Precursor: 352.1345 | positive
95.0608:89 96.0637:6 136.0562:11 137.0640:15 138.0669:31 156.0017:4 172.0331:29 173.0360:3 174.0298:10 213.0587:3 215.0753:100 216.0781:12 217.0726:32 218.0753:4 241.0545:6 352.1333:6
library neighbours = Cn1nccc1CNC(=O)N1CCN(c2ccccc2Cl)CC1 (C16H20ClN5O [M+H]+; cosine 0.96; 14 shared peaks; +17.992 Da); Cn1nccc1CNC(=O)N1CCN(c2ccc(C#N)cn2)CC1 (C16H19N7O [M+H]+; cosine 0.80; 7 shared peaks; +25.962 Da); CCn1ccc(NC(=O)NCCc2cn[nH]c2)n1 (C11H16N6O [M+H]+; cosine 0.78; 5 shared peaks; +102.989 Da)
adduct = [M+H]+
candidate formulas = C18H23Cl2N3 (+0.9 ppm), C19H20F3NS (+1.0 ppm), C14H24ClFN3O2P (-1.8 ppm), C9H18F5N7S (+2.2 ppm), C16H19ClFN5O (+2.9 ppm); 75 CHNOPSFCl formulas within 10 ppm
formula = C16H19ClFN5O
groups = aniline nitrogen, urea, benzene ring, piperazine, pyrazole, aryl fluoride, aryl chloride
smiles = Cc1cc(CNC(=O)N2CCN(c3ccc(F)cc3Cl)CC2)n[nH]1
instrument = Bruker timsTOF Pro 2
collision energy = stepped 20/40/60 eV
ccs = 186.5
